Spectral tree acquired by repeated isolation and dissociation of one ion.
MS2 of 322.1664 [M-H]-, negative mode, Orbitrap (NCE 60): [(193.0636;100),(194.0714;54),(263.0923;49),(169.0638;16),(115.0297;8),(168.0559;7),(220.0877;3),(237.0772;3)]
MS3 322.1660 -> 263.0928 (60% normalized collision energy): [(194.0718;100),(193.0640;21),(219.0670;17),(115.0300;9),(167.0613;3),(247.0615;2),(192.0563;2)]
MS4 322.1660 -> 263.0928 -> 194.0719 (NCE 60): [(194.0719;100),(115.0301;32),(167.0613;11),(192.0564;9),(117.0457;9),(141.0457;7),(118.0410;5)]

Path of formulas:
C18H20N5O- -(C3H9N)-> C15H11N4O- -(C3H3NO)-> C12H8N3-
Q: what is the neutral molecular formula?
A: C18H21N5O
Q: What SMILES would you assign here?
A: CC(CN(C)C)NC(=O)c1cccc2[nH]c(-c3ccncc3)nc12
